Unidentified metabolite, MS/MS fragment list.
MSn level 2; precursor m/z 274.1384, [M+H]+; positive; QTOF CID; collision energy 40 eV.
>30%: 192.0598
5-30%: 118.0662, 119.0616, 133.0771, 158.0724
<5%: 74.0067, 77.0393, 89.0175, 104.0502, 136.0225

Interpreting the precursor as [M+H]+ gives M = 274.1384 - 1.0073, i.e. 273.1311 Da.
Formula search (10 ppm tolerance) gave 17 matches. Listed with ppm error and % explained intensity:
C12H20FN3OS 0.0 ppm, 100%
C15H19N3S +4.2 ppm, 100%
C14H21ClFNO +5.7 ppm, 97%
C12H17F2N3O2 +8.2 ppm, 98%
Result: C15H19N3S (+4.2 ppm, RDBE 8). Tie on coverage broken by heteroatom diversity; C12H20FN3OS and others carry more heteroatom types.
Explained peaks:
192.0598 C9H10N3S+, loss of C6H10
158.0724 C9H8N3+, loss of C6H12S
77.0393 C6H5+, loss of C9H15N3S; phenyl
Fragment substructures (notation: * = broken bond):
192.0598 *Sc1nnc(-c2ccccc2)n1C
158.0724 *c1nnc(-c2ccccc2)n1C
77.0393 *c1ccccc1
Pretty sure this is c1ccccc1-c1nnc(SCC2(C)CCC2)n1C - formula checks out as C15H19N3S.
